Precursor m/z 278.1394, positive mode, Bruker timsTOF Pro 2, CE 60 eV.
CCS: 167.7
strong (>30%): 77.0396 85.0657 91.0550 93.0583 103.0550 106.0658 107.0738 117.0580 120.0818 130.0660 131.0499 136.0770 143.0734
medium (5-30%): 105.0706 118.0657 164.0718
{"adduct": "[M+H]+", "formula": "C15H19NO4", "rdbe": "7", "smiles": "Cc1cc(C)c(C(=O)O)cc1NC(=O)C1CCCCO1"}
